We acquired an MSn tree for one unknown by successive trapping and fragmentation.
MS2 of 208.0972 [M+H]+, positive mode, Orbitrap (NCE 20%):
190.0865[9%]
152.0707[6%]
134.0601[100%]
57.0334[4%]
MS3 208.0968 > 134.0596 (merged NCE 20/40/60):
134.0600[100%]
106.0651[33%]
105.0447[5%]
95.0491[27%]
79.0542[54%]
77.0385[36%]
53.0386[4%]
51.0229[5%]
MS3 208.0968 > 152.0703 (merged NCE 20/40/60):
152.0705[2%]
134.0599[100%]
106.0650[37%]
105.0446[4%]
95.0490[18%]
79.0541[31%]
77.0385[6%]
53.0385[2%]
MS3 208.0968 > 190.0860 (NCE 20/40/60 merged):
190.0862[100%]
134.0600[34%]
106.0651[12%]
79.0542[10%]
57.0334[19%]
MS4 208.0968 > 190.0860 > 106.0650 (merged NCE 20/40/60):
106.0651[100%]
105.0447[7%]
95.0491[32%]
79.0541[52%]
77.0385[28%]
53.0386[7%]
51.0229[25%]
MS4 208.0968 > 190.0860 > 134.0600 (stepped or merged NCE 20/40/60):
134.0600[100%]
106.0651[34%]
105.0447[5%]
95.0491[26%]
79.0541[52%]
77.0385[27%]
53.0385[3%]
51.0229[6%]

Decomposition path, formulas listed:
C11H14NO3+ -(C3H6O2)-> C8H8NO+
C11H14NO3+ -(C3H4O)-> C8H10NO2+
C11H14NO3+ -(H2O)-> C11H12NO2+ -(C4H4O2)-> C7H8N+
C11H14NO3+ -(H2O)-> C11H12NO2+ -(C3H4O)-> C8H8NO+
Elemental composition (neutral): C11H13NO3
What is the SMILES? CCC(=O)Nc1c(C)cccc1C(=O)O
